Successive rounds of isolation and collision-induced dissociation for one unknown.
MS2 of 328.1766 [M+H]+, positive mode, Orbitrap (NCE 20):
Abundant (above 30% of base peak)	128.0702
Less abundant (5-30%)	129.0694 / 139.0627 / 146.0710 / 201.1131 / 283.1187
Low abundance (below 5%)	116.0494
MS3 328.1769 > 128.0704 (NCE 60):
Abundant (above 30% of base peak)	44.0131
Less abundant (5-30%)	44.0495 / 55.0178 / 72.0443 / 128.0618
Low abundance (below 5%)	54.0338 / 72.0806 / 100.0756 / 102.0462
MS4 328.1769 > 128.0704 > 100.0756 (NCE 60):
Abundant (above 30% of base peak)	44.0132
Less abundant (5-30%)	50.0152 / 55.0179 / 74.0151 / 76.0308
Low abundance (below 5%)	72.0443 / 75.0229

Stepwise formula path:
C17H22N5O2+ -(C11H12N4)-> C6H10NO2+ -(CO)-> C5H10NO+
1. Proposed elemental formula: C17H21N5O2
2. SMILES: C(CC(=O)N1CC(n2cc(-c3ccccc3)nn2)C1)C(=O)NCC
